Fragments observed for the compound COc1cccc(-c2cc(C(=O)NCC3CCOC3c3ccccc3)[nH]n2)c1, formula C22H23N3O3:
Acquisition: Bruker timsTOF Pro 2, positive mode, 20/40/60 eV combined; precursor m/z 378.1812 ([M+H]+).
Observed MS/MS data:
big peaks (over 30%): 201.067 [C11H9N2O2+]
mid-size peaks (5 to 30%): 145.065 [C10H9O+] / 146.061 [C9H8NO+] / 230.093 [C12H12N3O2+]
small peaks (up to 5%): 102.047 [C8H6+] / 115.055 [C9H7+] / 128.063 [C10H8+] / 130.042 [C7H4N3+] / 143.086 [C11H11+] / 218.093 [C11H12N3O2+] / 219.077
